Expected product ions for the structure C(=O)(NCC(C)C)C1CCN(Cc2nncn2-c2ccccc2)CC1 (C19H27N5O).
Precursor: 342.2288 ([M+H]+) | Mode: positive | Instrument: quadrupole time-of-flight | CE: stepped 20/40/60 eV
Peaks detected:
- dominant (> 30 %): 197.1662 [C11H21N2O+]
- intermediate (5–30 %): 96.0816 [C6H10N+] / 126.0920 [C7H12NO+] / 154.1236 [C9H16NO+] / 342.2299 [C19H28N5O+]
- minor (≤ 5 %): 98.0608 [C5H8NO+] / 112.0765 [C6H10NO+] / 168.1392 [C10H18NO+]
